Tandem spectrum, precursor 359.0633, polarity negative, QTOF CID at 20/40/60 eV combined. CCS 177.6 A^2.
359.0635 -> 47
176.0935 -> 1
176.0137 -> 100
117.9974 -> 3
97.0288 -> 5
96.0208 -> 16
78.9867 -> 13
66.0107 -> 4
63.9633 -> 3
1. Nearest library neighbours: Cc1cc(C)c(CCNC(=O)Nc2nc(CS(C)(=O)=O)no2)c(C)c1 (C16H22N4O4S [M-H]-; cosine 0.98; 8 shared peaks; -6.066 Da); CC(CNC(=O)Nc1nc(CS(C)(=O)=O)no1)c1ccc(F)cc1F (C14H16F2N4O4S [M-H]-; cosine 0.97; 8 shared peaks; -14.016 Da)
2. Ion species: [M-H]-
3. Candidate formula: C13H14F2N4O4S
4. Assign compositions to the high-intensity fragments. 176.0137 C4H6N3O3S-, 96.0208 C3H2N3O-, 78.9867 CH3O2S-, 66.0107 C2N3-, 63.9633 O2S-
5. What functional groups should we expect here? sulfone, urea, benzene ring, aryl fluoride
6. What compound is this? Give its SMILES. CS(=O)(=O)Cc1noc(NC(=O)NCCc2cc(F)ccc2F)n1
